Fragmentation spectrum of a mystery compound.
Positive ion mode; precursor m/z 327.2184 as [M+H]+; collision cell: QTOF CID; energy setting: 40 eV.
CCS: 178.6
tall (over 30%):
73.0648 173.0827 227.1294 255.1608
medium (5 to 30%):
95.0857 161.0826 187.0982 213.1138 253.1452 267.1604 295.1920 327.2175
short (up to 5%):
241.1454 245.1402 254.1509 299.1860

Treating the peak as [M+H]+ leaves a neutral of 327.2184 - 1.0073 = 326.2111 Da.
There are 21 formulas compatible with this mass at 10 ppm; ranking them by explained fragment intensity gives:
C19H26N4O +1.4 ppm, 100%
C17H31N2O2P -3.7 ppm, 99%
C18H31ClN2O -4.2 ppm, 99%
C18H30O5 +5.5 ppm, 98%
Tied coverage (C19H26N4O / C17H31N2O2P). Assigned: C19H26N4O | +1.4 ppm | RDBE 9
Interpreting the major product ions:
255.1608 C15H19N4+, loss of C4H8O
227.1294 C13H15N4+, loss of C6H12O
213.1138 C12H13N4+, loss of C7H14O
173.0827 C9H9N4+, loss of C10H18O
73.0648 C4H9O+, loss of C15H18N4
Confirmed: COC(C)Cn1c(-c2ccccc2)nnc1N1CCC2(CCC2)C1 (C19H26N4O).
